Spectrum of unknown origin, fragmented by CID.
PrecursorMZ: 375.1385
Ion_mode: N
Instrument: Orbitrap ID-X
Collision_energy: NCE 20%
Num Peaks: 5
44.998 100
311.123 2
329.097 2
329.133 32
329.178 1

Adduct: [M+HCOO]-
Formula: C18H22N2O2S
Smiles: CN(C)c1cccc(C(=O)NCC2(O)CCCc3sccc32)c1
